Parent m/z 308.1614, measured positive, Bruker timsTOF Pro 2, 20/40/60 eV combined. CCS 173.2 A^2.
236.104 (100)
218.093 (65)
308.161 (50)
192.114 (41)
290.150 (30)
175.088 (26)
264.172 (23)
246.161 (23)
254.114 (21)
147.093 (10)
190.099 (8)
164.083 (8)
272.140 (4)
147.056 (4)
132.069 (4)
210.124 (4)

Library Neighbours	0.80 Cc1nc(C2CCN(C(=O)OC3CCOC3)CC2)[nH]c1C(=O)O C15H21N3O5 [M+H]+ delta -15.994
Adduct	[M+H]+
Candidate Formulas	C8H18F5N7 (-0.9 ppm), C15H21N3O4 (+3.0 ppm), C9H22N7O3P (+6.3 ppm), C15H24ClF2NO (+8.7 ppm); 22 CHNOPSFCl formulas within 10 ppm
Formula	C15H21N3O4
Neutral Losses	H2O (water) to 290.150; CO2 (carbon dioxide) to 264.172
Rdbe	7
Smiles	Cc1nc(C2CCN(C(=O)OCC3CC3)CC2)[nH]c1C(=O)O
Name	2-{1-[(cyclopropylmethoxy)carbonyl]piperidin-4-yl}-4-methyl-1H-imidazole-5-carboxylic acid
